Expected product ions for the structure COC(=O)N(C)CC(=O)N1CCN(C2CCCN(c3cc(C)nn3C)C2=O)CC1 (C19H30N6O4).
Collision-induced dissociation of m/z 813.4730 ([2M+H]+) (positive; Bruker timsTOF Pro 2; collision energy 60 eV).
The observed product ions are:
407.240 100
278.198 92
164.119 91
102.055 72
279.196 14
98.084 9
